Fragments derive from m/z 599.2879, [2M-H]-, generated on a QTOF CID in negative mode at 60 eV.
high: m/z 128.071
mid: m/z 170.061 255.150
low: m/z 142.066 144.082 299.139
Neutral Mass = 300.1474
Formula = C17H20N2O3
Smiles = Cc1ccc2c(CC(=O)N3CCCC(C(=O)O)C3)c[nH]c2c1
